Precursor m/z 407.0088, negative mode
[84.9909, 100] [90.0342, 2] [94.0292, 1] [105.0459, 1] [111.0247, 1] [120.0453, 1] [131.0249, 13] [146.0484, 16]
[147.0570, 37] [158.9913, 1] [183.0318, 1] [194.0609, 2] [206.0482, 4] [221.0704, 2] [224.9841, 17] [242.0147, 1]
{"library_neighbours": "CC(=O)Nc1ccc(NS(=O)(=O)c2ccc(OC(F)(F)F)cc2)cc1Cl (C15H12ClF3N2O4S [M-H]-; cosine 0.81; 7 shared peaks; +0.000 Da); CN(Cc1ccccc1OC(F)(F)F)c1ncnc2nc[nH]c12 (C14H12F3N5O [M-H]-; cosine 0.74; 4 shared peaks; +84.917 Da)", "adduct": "[M-H]-", "formula": "C15H12ClF3N2O4S", "smiles": "N(C(C)=O)c1ccc(NS(=O)(=O)c2cccc(OC(F)(F)F)c2)cc1Cl", "instrument": "Bruker timsTOF Pro 2", "collision_energy": "60 eV", "ccs": "184.8"}
